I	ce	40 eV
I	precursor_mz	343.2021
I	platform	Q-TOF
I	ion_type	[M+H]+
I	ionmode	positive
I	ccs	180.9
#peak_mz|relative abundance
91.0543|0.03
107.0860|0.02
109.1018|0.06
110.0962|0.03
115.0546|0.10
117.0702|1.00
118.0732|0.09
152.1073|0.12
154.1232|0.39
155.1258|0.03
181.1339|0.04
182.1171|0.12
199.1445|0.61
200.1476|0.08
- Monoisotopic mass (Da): 342.1943
- Assign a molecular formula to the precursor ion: C20H27N2O3+
- Major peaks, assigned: 199.1445 C10H19N2O2+, 182.1171 C10H16NO2+, 154.1232 C9H16NO+, 152.1073 C9H14NO+, 117.0702 C9H9+
- Calculated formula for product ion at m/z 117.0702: C9H9+
- Neutral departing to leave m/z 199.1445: C10H8O
- Anything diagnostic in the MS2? 91.0543 = benzyl/tropylium
- What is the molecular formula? C20H26N2O3
- how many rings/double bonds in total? 9
- Annotated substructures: amide; benzene ring; piperidine
- Annotation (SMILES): NC(=O)C1CCC(C2CCN(C(=O)C3Cc4ccccc4C3)CC2)O1
